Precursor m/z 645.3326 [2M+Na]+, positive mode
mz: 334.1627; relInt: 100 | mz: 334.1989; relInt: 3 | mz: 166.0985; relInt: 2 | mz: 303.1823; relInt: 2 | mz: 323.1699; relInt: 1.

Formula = C16H25NO5
Name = (3R,4S,5R)-N-{8,8-dimethyl-2-oxabicyclo[4.2.0]octan-7-yl}-3,4,5-trihydroxycyclohex-1-ene-1-carboxamide
Smiles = CC1(C)C(NC(=O)C2=CC(O)C(O)C(O)C2)C2CCCOC21
Instrument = Bruker timsTOF Pro 2
Collision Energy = 40 eV
